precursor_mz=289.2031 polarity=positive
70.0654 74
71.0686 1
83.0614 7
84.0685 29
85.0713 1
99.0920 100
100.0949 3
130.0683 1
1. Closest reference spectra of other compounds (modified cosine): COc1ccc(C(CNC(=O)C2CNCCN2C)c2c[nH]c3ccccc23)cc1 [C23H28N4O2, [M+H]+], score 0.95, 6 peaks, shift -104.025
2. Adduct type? [M+H]+
3. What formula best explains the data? C16H24N4O
4. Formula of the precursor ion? C16H25N4O+
5. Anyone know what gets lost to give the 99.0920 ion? C11H14N2O
6. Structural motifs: amide, secondary amine, tertiary amine, pyridine, piperidine, piperazine
7. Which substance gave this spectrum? 2-(piperazin-1-yl)-1-[4-(pyridin-4-yl)piperidin-1-yl]ethan-1-one
8. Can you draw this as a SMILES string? O=C(CN1CCNCC1)N1CCC(c2ccncc2)CC1
9. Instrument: Bruker timsTOF Pro 2
10. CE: 60 eV
11. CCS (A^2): 176.9
